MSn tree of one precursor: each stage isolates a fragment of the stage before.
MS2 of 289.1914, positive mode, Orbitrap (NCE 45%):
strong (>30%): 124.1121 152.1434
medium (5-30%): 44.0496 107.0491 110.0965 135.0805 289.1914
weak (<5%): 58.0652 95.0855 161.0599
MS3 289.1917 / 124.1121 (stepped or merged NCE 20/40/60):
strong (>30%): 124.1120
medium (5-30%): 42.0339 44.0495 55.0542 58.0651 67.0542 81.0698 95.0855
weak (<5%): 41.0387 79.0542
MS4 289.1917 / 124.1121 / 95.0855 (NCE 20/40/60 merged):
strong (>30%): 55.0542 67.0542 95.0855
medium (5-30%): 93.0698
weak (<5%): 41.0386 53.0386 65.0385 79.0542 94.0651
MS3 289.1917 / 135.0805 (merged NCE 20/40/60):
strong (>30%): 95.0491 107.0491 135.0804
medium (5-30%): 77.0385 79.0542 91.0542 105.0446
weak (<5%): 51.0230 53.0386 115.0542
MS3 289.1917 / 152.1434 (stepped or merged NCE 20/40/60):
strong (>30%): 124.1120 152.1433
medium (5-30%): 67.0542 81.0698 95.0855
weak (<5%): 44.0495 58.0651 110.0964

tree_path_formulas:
C17H25N2O2+, minus C9H11NO2 gives C8H14N+, minus CH3N gives C7H11+
C17H25N2O2+, minus C8H14N2O gives C9H11O+
C17H25N2O2+, minus C7H7NO2 gives C10H18N+
adduct: [M+H]+
formula: C17H24N2O2
smiles: NC(=O)c1ccc(OCCCN2CC3CCCC3C2)cc1
